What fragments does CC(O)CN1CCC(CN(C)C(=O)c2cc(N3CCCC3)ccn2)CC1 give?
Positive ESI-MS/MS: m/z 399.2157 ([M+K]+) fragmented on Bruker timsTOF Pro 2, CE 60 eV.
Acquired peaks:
strong (>30%): 98.098 147.092 177.102
medium (5-30%): 228.151
CCS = 197.6
